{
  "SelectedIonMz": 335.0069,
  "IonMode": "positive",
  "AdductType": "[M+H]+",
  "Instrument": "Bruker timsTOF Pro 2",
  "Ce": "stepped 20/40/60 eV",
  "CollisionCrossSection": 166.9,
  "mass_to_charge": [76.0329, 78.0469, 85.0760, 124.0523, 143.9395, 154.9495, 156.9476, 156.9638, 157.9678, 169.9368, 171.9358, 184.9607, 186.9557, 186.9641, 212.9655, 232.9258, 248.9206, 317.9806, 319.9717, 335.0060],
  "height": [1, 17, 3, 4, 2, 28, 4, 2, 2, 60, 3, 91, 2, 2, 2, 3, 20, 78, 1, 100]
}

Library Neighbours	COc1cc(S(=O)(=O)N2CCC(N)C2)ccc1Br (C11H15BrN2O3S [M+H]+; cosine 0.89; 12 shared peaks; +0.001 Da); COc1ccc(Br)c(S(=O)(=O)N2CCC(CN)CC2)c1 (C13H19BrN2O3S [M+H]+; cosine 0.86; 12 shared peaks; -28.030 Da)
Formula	C11H15BrN2O3S
Neutral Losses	H3N (ammonia) to 317.9806
Groups	methoxy, primary amine, sulfonamide, benzene ring, pyrrolidine, aryl bromide
Smiles	c1c(OC)ccc(Br)c1S(=O)(=O)N1CCC(N)C1
Name	1-(2-bromo-5-methoxybenzenesulfonyl)pyrrolidin-3-amine
